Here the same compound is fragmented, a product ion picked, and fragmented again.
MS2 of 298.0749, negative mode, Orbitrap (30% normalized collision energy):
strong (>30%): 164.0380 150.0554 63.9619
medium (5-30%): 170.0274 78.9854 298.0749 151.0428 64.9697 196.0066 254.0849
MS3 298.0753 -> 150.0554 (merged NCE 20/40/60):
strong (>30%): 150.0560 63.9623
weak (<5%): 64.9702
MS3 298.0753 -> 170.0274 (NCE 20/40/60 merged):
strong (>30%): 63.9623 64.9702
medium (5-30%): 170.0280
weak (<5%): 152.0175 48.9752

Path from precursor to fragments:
C13H16NO5S- -(C5H8O3S)-> C8H8NO2-
C13H16NO5S- -(C6H8O3)-> C7H8NO2S-
Adduct: [M-H]-
Formula: C13H17NO5S
Smiles: O=C(O)c1cccc(CNS(=O)(=O)CC2CCCO2)c1
